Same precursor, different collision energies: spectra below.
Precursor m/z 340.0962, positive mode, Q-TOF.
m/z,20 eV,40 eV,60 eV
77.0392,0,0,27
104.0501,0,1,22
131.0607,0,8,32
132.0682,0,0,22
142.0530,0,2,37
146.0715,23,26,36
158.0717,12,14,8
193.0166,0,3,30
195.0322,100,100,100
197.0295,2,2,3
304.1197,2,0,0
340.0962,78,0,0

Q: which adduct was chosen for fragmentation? [M+H]+. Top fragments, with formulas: 195.0322 C9H8ClN2O+; 193.0166 C9H6ClN2O+; 158.0717 C9H8N3+; 146.0715 C8H8N3+; 142.0530 C9H6N2+; 132.0682 C8H8N2+; 131.0607 C8H7N2+; 104.0501 C7H6N+. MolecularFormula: C17H14ClN5O. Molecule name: 4-chloro-7-{[(1-phenyl-1H-1,2,4-triazol-5-yl)methyl]amino}-2,3-dihydro-1H-isoindol-1-one. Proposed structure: O=C1NCc2c(Cl)ccc(NCc3ncnn3-c3ccccc3)c21.
